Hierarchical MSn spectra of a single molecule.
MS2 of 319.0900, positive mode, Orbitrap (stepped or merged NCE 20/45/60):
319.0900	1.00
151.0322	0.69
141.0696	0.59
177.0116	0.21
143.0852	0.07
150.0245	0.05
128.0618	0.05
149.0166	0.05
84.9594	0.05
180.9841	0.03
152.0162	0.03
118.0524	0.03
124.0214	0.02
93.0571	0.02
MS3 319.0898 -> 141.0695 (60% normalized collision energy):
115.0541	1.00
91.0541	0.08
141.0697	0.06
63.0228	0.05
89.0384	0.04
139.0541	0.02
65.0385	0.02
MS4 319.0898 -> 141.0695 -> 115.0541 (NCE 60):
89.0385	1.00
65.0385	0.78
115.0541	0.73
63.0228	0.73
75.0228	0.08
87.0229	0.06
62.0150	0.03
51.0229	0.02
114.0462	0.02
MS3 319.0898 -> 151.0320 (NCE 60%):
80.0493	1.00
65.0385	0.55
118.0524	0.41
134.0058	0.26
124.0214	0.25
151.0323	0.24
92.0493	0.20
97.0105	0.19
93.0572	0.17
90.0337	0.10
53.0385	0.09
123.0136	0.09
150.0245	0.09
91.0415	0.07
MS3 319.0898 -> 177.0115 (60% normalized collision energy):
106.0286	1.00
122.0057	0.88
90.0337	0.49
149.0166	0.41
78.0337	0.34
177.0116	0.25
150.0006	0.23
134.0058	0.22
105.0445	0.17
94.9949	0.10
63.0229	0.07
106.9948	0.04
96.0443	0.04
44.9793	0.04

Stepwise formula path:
C19H15N2OS+ -(C8H6N2OS)-> C11H9+ -(C2H2)-> C9H7+
C19H15N2OS+ -(C12H8O)-> C7H7N2S+
C19H15N2OS+ -(C11H10)-> C8H5N2OS+
adduct	[M+H]+
formula	C19H14N2OS
smiles	O=C(Cc1cccc2ccccc12)Nc1ccc2scnc2c1
